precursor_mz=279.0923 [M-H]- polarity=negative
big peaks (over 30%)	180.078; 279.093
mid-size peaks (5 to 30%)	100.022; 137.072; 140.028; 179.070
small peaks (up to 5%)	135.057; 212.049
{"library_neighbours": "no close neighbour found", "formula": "C12H16N4O2S", "fragments": "140.028 C5H6N3S-, 137.072 C7H9N2O-, 135.057 C7H7N2O-", "groups": "alcohol; urea; piperidine", "smiles": "O=C(Nc1nnc(C2CC2)s1)N1CCC2CC2(O)C1", "instrument": "Bruker timsTOF Pro 2", "collision_energy": "20 eV", "ccs": "166.8"}
